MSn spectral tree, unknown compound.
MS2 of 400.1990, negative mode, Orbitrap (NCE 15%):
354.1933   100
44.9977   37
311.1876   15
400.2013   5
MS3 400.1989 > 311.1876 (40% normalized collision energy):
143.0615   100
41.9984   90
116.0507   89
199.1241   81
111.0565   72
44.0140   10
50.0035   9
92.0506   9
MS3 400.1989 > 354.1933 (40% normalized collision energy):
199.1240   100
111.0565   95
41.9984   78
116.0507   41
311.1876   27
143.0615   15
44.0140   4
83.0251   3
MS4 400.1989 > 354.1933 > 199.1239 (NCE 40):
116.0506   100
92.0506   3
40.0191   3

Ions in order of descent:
C20H26N5O4- -(C2H3NO3)-> C18H23N4O-
C20H26N5O4- -(CH2O2)-> C19H24N5O2- -(C6H9N3O2)-> C13H15N2-
Which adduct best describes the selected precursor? [M+HCOO]-
Anyone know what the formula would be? C19H25N5O2
Putative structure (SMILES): CC(C)(C)c1nn(-c2ccccc2)cc1C(=O)NC1CCN(C(N)=O)C1
